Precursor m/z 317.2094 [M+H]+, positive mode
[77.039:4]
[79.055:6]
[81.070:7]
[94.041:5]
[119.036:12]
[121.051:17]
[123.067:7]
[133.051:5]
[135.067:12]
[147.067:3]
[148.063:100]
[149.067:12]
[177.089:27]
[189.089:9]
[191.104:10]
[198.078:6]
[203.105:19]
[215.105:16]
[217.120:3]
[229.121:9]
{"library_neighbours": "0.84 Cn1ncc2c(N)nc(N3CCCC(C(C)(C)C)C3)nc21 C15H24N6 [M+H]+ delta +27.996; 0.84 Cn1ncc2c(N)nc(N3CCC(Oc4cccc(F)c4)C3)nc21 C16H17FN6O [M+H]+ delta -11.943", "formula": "C16H24N6O", "fragments": "215.105 C10H11N6+; 203.105 C9H11N6+; 191.104 C8H11N6+; 189.089 C8H9N6+; 177.089 C7H9N6+; 148.063 C6H6N5+; 135.067 C6H7N4+; 119.036 C5H3N4+", "groups": "alcohol, piperidine, pyrazole, pyrimidine", "smiles": "Cn1ncc2c(N)nc(N3CCC(O)C(C4CCCC4)C3)nc21", "name": "rac-(3R,4R)-1-{4-amino-1-methyl-1H-pyrazolo[3,4-d]pyrimidin-6-yl}-3-cyclopentylpiperidin-4-ol", "instrument": "Bruker timsTOF Pro 2", "collision_energy": "60 eV", "ccs": "179.1"}
